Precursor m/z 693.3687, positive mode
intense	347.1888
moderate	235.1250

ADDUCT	[2M+H]+
FORMULA	C18H23FN4O2
INSTRUMENT	Bruker timsTOF Pro 2
COLLISION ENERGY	20 eV
CCS	268.4
